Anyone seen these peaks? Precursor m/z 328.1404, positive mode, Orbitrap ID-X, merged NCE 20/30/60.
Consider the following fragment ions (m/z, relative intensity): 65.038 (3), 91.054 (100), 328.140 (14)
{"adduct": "[M+H]+", "neutral_mass": "327.1331", "formula": "C16H17N5O3", "fragments": "91.054 C7H7+", "smiles": "CCOC(=O)C(C)n1cnc2c(nnn2Cc2ccccc2)c1=O"}
